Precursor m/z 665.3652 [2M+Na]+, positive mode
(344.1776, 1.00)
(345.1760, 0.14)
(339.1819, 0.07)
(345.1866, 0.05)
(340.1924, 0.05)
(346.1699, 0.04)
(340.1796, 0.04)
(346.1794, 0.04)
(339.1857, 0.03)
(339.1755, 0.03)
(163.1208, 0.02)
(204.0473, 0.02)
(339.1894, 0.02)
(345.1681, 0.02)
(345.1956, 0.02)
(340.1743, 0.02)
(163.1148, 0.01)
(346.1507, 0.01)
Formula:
C17H27N3OS
Annotated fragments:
344.1776 C17H27N3NaOS+
DBE:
6
In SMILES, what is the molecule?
Cc1ccc(CC(C)NC(=O)N2CCC(N3CCCC3)C2)s1
Assigned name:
N-[1-(5-methylthiophen-2-yl)propan-2-yl]-[1,3'-bipyrrolidine]-1'-carboxamide
Instrument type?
Bruker timsTOF Pro 2
CE:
40 eV
CCS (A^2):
257.0
